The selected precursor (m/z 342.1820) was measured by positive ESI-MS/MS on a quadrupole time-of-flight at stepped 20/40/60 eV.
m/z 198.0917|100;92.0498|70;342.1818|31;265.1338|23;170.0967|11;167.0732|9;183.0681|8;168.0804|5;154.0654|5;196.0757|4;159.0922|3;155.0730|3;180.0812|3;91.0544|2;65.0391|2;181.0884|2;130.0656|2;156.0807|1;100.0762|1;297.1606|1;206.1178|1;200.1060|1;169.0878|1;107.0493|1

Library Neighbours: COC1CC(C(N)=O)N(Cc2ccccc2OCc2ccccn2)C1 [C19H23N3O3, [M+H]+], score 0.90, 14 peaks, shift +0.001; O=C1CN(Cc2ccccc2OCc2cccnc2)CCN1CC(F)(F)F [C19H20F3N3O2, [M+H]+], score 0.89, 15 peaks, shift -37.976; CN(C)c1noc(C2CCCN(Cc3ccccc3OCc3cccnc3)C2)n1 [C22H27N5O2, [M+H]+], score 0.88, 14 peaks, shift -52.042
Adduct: [M+H]+
Candidate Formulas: C19H23N3O3 (+2.3 ppm), C15H27F3NO2P (+4.6 ppm), C16H24F5NO (-9.0 ppm); 41 CHNOPSFCl formulas within 10 ppm
Formula: C19H23N3O3
Fragments: 265.1338 C17H17N2O+; 198.0917 C13H12NO+; 183.0681 C12H9NO+; 170.0967 C12H12N+; 168.0804 C12H10N+; 167.0732 C12H9N+; 154.0654 C11H8N+; 92.0498 C6H6N+
Smiles: COC1CC(C(N)=O)N(Cc2ccccc2OCc2cccnc2)C1
